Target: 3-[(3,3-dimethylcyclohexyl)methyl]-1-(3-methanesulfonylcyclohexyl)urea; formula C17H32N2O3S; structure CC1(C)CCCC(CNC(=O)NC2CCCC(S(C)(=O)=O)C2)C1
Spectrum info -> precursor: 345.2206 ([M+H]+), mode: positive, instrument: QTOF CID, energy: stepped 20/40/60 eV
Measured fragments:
major, >30%: 81.070 178.090 345.221. moderate, 5-30%: 69.070 79.054 81.000 98.096 142.159 180.087 185.165 265.228. minor, <5%: 83.086 125.133 161.063.
